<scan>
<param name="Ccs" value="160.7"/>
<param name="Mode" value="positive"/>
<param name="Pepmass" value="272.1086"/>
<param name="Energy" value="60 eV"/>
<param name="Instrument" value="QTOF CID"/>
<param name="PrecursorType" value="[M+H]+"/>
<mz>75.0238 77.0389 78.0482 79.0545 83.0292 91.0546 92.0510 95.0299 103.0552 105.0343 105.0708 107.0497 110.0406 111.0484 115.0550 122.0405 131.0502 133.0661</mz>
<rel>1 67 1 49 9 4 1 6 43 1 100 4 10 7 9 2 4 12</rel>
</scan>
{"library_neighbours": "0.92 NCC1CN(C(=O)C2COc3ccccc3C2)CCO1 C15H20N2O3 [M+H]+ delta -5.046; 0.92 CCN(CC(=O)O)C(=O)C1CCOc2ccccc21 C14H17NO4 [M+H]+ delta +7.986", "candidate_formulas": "C7H16F2N5O2P (+1.3 ppm), C16H14FNO2 (+1.7 ppm), C9H22NO4PS (+2.2 ppm), C16H17NOS (-6.5 ppm), C11H17N3O3S (+8.3 ppm); 24 CHNOPSFCl formulas within 10 ppm", "formula": "C16H14FNO2", "diagnostic_ions": "91.0546 = benzyl/tropylium; 77.0389 = phenyl", "rdbe": "10", "smiles": "O=C(Nc1ccc(F)cc1)C1CCOc2ccccc21"}
